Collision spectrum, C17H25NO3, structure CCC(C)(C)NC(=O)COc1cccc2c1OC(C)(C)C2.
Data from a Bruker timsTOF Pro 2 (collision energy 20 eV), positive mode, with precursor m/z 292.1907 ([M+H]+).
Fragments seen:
#mass,I(rel),label
135.0439,7,C8H7O2+
165.0908,2,C10H13O2+
177.0912,100,C11H13O2+
205.0855,6,C12H13O3+
222.1127,76,C12H16NO3+
292.1909,14,C17H26NO3+
Ion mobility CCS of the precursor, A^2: 173.0
